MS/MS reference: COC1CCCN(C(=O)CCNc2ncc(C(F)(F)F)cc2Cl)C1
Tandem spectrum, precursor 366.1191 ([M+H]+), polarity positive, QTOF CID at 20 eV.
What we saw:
strong [> 30 %]: m/z 251.020 [C9H7ClF3N2O+] / 116.107 [C6H14NO+]
medium [5–30 %]: m/z 366.120 [C15H20ClF3N3O2+] / 209.009 [C7H5ClF3N2+] / 170.118 [C9H16NO2+]
weak [≤ 5 %]: m/z 84.081 [C5H10N+] / 138.092 [C8H12NO+]
Collision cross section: 179.4
